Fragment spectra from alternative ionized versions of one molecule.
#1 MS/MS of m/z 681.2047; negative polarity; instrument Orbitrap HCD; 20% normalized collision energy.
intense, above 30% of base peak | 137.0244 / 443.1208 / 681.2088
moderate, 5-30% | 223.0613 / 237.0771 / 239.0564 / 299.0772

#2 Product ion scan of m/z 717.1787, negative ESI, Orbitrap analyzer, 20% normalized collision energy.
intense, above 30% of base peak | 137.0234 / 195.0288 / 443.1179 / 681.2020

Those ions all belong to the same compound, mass 682.2120 from 681.2047 as [M-H]-; 682.2093 from 717.1787 as [M+Cl]-.
FORMULA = C31H38O17
FRAGMENTS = from the [M-H]- precursor, 443.1208 C19H23O12-, 239.0564 C11H11O6-, 237.0771 C12H13O5-, 223.0613 C11H11O5-, 137.0244 C7H5O3-
SMILES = C(=O)(OCC1OC(OC2(CO)OC(CO)C(O)C2OC(=O)C=Cc2cc(OC)c(OC)c(OC)c2)C(O)C(O)C1O)c1ccc(O)cc1
NAME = Tenuifoliside A
MAIN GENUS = Polygala
